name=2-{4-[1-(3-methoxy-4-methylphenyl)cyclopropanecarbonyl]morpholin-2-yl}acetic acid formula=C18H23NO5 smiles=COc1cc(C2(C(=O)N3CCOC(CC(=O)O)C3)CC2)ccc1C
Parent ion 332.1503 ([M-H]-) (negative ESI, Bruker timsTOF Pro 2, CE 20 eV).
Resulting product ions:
131.087 | 6 = C10H11-
146.073 | 4 = C10H10O-
161.097 | 11 = C11H13O-
205.087 | 100 = C12H13O3-
248.129 | 3 = C14H18NO3-
300.124 | 7 = C17H18NO4-
332.149 | 83 = C18H22NO5-
CCS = 257.0
